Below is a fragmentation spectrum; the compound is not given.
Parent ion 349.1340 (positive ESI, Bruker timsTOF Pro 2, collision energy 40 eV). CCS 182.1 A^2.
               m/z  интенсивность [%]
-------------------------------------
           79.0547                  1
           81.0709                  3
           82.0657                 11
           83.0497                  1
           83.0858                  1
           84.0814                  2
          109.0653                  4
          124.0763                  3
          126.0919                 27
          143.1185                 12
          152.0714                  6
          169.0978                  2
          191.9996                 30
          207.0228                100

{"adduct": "[M+H]+", "formula": "C16H20N4O3S", "smiles": "COc1cccc2sc(NC(=O)N3CCC(CC(N)=O)CC3)nc12", "name": "4-(carbamoylmethyl)-N-(4-methoxy-1,3-benzothiazol-2-yl)piperidine-1-carboxamide"}
